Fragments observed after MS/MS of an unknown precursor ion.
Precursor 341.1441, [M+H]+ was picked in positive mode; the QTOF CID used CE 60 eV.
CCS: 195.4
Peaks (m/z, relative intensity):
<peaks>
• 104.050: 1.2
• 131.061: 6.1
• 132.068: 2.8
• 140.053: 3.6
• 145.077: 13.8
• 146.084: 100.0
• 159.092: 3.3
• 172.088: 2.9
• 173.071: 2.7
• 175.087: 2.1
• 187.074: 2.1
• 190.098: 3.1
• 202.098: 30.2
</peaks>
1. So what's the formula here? C18H20N4OS
2. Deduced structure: Cc1nc2ccc(C(=O)NCc3nc4c(s3)CCCC4)cc2n1C
3. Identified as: 1,2-dimethyl-N-[(4,5,6,7-tetrahydro-1,3-benzothiazol-2-yl)methyl]-1H-1,3-benzodiazole-6-carboxamide
